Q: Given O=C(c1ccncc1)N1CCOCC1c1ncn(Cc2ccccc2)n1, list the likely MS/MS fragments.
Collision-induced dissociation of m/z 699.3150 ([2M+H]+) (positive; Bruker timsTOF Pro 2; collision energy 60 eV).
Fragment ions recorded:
106.0291, 0.10 (C6H4NO+) / 149.0697, 0.05 (C8H9N2O+) / 202.0974, 0.25 (C11H12N3O+) / 243.1230, 0.09 (C13H15N4O+) / 350.1619, 1.00 (C19H20N5O2+)
